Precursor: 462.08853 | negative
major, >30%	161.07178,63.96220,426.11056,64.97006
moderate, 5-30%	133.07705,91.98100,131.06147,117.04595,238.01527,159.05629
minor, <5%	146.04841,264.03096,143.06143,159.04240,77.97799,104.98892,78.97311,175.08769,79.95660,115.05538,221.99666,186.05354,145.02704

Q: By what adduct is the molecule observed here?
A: [M+Cl]-
Q: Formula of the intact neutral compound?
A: C19H20F3N3O3S
Q: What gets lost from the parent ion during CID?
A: ClH (hydrogen chloride) to 426.11056
Q: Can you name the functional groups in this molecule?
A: sulfonamide; benzene ring; furan; pyrazole; trifluoromethyl
Q: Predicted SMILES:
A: Cc1nn(CCNS(=O)(=O)Cc2ccc(C(F)(F)F)cc2)c(C)c1-c1ccco1
Q: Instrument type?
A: Orbitrap ID-X, MSn scans merged into one pseudo-MS2
Q: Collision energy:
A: merged NCE 15/20/40/60
